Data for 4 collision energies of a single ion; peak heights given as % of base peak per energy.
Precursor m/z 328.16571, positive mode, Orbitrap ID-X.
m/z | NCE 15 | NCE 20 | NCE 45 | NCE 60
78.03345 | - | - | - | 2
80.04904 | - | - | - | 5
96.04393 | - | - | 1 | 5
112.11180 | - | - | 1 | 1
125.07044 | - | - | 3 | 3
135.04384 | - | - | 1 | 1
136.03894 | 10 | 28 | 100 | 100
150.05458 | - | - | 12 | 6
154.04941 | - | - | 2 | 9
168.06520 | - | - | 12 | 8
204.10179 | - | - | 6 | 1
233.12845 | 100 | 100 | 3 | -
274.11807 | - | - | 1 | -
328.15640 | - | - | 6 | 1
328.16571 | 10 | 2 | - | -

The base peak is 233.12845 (C13H17N2O2+) when the collision energy is low and 136.03894 (C7H6NO2+) when it is high.
ADDUCT: [M+H]+
FRAGMENTS: 233.12845 C13H17N2O2+; 150.05458 C8H8NO2+; 136.03894 C7H6NO2+
FORMULA: C18H21N3O3
SMILES: c1cnccc1OCC1CCCN(C(=O)c2cccnc2OC)C1
